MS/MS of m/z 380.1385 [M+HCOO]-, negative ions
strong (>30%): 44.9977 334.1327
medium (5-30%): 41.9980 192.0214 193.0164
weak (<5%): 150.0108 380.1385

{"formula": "C17H22ClN3O2", "precursor_ion": "C18H23ClN3O4-", "fragments": "334.1327 C17H21ClN3O2-; 192.0214 C10H7ClNO-; 41.9980 CNO-", "neutral_losses": "CH2O2 (formic acid from the adduct) to 334.1327", "diagnostic_ions": "41.9980 = cyanate", "rdbe": "8", "smiles": "CC1CCCN(C(=O)NC2CC(=O)N(c3ccc(Cl)cc3)C2)C1", "instrument": "Orbitrap ID-X", "collision_energy": "NCE 15/20/60 merged"}
